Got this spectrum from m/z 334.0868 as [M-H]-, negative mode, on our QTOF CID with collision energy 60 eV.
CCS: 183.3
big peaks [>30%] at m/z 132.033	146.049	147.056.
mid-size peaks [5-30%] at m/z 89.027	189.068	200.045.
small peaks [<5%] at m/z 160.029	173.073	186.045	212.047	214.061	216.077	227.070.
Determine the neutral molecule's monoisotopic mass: 335.0940. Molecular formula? C15H17N3O4S. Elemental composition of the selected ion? C15H16N3O4S-. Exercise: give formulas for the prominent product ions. 216.077 C11H10N3O2-, 214.061 C11H8N3O2-, 212.047 C11H6N3O2-, 200.045 C10H6N3O2-, 147.056 C8H7N2O-, 146.049 C8H6N2O-, 132.033 C7H4N2O-. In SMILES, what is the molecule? Cn1c(=O)[nH]c2ccc(C(=O)NC3(C(=O)O)CCSCC3)cc21. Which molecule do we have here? 4-(3-methyl-2-oxo-2,3-dihydro-1H-1,3-benzodiazole-5-amido)thiane-4-carboxylic acid.
